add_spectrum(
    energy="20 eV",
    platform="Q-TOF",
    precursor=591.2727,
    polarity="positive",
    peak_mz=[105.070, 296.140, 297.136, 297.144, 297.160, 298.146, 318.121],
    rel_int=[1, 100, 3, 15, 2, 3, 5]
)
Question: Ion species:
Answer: [2M+H]+
Question: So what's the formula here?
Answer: C17H17N3O2
Question: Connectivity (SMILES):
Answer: Cc1ccc(Cc2noc(-c3noc4c3CCCC4)n2)cc1
